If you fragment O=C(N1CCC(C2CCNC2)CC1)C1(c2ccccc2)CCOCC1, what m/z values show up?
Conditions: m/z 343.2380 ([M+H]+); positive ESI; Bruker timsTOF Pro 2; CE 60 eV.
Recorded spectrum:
91.0546 : 100 (C7H7+)
131.0860 : 61 (C10H11+)
103.0547 : 53 (C8H7+)
105.0702 : 38 (C8H9+)
128.0626 : 31 (C10H8+)
117.0705 : 25 (C9H9+)
115.0550 : 16 (C9H7+)
116.0620 : 13 (C9H8+)
143.0862 : 12 (C11H11+)
138.1284 : 8 (C9H16N+)
127.0550 : 5 (C10H7+)
77.0389 : 5 (C6H5+)
Ion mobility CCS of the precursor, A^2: 182.4
